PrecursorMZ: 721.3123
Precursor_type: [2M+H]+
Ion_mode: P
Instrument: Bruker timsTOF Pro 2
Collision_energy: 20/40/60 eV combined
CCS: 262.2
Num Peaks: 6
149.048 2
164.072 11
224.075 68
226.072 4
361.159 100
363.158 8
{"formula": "C19H24N2O3S", "fragments": "224.075 C11H14NO2S+, 164.072 C9H10NO2+", "smiles": "COc1ccccc1N(C)C(=O)c1sc(NC(=O)C(C)(C)C)cc1C"}
